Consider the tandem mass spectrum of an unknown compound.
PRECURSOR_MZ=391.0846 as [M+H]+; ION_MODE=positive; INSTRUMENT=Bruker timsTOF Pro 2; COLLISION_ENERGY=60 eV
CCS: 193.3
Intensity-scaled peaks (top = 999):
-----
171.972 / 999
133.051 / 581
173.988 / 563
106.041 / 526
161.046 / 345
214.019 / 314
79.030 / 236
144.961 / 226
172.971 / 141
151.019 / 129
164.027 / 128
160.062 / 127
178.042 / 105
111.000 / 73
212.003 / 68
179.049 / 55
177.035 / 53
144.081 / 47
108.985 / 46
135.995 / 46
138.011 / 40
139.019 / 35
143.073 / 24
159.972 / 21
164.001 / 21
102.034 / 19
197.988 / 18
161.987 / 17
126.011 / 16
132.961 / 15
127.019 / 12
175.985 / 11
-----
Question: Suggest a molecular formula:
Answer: C17H16Cl2N6O
Question: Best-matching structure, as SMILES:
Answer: O=C(Cc1nc2ncccn2n1)NC1CCN(c2ccc(Cl)cc2Cl)C1
